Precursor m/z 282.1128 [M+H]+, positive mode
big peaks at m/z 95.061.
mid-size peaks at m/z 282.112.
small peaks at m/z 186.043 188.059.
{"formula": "C12H16ClN5O", "smiles": "CCN(Cc1cnn(C)c1)c1nc(OC)ncc1Cl", "name": "5-chloro-N-ethyl-2-methoxy-N-[(1-methyl-1H-pyrazol-4-yl)methyl]pyrimidin-4-amine", "instrument": "Bruker timsTOF Pro 2", "collision_energy": "stepped 20/40/60 eV"}
